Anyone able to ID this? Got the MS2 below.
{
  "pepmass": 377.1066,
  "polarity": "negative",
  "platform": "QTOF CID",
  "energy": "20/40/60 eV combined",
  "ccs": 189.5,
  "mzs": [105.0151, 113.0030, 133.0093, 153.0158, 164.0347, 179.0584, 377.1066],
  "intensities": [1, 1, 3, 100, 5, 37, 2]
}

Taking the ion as [M-H]-, the neutral mass is 377.1066 + 1.0073 = 378.1139 Da.
A 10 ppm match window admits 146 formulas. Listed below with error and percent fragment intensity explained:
C17H16F2N4O4 -0.2 ppm, 100%
C15H18F4N4OS +0.3 ppm, 100%
C13H15FN10OS +1.0 ppm, 100%
C18H20FN2O4P -1.6 ppm, 100%
C20H15FN4O3 +2.8 ppm, 100%
Fragment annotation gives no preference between C17H16F2N4O4 and C20H15FN4O3; C17H16F2N4O4 is the formula (-0.2 ppm, RDBE 11).
Breaking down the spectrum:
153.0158 C8H3F2O-, loss of C9H12N4O3
133.0093 C8H2FO-, loss of C9H13FN4O3
Possible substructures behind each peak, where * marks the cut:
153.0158 *C(=O)Cc1cccc(F)c1F
Taken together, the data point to Cn1c(=O)c2c(ncn2CCOC(=O)Cc2cccc(F)c2F)n(C)c1=O (C17H16F2N4O4).
